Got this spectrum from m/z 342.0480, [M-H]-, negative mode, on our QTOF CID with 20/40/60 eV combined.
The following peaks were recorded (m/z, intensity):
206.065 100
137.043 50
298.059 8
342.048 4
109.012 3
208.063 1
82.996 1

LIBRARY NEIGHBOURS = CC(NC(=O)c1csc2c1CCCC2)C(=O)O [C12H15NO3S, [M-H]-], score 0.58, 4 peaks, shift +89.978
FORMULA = C14H17NO5S2
SMILES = O=C(O)C1CS(=O)(=O)CCN1C(=O)c1csc2c1CCCC2
